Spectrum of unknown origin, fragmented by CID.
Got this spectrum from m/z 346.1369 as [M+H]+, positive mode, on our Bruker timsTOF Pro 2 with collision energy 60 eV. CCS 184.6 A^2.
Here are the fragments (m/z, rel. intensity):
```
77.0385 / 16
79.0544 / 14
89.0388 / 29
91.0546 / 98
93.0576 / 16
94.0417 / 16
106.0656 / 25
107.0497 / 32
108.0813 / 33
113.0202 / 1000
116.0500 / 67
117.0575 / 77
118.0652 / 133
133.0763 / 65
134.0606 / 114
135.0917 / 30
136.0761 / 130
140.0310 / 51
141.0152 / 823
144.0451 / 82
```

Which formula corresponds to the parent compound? C18H17F2N3O2
Q: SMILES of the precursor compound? c12cc(NC(=O)c3cc(F)cc(F)c3)ccc1CCN2C(=O)NCC
